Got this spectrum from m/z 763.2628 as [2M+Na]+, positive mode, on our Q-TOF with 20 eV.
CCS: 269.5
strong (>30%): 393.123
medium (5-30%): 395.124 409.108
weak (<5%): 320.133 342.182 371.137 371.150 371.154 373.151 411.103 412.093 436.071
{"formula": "C20H22N2O3S"}
